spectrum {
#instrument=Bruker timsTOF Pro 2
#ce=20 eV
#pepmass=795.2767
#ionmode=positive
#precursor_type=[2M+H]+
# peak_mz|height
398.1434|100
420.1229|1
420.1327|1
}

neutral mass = 397.1350
formula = C20H17F2N5O2
